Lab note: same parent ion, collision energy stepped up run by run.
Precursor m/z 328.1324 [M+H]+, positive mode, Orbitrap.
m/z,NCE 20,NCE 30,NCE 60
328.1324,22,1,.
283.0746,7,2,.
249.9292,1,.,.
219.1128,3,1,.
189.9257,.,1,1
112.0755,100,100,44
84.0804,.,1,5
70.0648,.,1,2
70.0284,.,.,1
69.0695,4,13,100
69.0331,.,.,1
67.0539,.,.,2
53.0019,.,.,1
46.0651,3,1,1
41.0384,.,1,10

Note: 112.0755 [C6H10NO+] is the top peak at low CE, replaced by 69.0695 [C5H9+] once the energy is high.
Formula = C14H21N3O4S
Smiles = CN(C)S(=O)(=O)Nc1cccc(OC(=O)N2CCCCC2)c1
